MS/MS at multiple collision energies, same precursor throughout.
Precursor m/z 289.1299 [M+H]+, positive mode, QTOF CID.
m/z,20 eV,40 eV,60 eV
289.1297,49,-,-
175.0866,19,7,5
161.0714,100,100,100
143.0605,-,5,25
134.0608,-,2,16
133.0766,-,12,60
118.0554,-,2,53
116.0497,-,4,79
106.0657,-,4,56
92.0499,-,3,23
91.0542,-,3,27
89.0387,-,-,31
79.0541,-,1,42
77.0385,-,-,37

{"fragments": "175.0866 C10H11N2O+, 161.0714 C9H9N2O+, 143.0605 C9H7N2+, 134.0608 C8H8NO+, 133.0766 C8H9N2+, 116.0497 C8H6N+, 106.0657 C7H8N+, 92.0499 C6H6N+", "formula": "C14H16N4O3", "smiles": "c1(C#N)c(C)c(CCc2nc(COC)no2)c(C)[nH]c1=O"}
